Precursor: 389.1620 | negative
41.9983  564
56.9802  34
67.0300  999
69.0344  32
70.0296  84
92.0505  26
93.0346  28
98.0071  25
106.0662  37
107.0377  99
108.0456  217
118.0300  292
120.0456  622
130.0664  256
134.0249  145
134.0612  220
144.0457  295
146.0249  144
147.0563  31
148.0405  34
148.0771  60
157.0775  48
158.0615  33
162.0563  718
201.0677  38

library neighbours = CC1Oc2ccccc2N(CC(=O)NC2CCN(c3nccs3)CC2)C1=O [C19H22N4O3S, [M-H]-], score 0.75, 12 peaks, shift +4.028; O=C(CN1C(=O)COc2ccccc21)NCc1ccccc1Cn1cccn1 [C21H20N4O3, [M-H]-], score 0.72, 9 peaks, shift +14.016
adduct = [M-H]-
formula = C22H22N4O3
fragments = 162.0563 C9H8NO2-, 120.0456 C7H6NO-, 67.0300 C3H3N2-
diagnostic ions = 41.9983 = cyanate
smiles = CC1Oc2ccccc2N(CC(=O)NCc2ccccc2Cn2ccnc2)C1=O
instrument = Orbitrap ID-X
collision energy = 60% (normalized)
